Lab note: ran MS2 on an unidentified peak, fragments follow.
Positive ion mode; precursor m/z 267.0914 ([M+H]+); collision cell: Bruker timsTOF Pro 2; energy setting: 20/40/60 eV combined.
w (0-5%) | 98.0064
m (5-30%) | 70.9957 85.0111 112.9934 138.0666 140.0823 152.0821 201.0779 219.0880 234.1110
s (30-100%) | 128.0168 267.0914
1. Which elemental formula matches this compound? C11H14N4O2S
2. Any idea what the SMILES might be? COc1cc(CN(C)c2nccc(CO)n2)sn1
3. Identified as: (2-{[(3-methoxy-1,2-thiazol-5-yl)methyl](methyl)amino}pyrimidin-4-yl)methanol
